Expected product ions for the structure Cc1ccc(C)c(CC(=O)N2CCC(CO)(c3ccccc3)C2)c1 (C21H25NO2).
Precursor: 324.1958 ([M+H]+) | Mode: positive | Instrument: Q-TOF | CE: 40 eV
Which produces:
m/z 68.050 43; 91.055 340; 115.055 29; 117.070 28; 119.086 1000; 128.063 41; 131.086 65; 143.086 152; 160.113 363; 178.123 125
Collision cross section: 182.0
